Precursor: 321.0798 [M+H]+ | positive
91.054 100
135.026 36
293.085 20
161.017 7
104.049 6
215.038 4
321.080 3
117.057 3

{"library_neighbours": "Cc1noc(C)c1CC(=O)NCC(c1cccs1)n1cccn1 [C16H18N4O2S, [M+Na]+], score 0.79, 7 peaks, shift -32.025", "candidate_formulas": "C17H12N4OS (-2.1 ppm), C11H11F3N4O4 (-2.2 ppm), C17H18ClO2P (-2.4 ppm); 37 CHNOPSFCl formulas within 5 ppm", "formula": "C17H12N4OS", "diagnostic_ions": "91.054 = benzyl/tropylium", "name": "7-benzyl-3-phenyl-4H-[1,3,4]thiadiazolo[2,3-c][1,2,4]triazin-4-one", "smiles": "O=c1c(-c2ccccc2)nnc2sc(Cc3ccccc3)nn12", "instrument": "Orbitrap ID-X", "collision_energy": "45% (normalized)"}
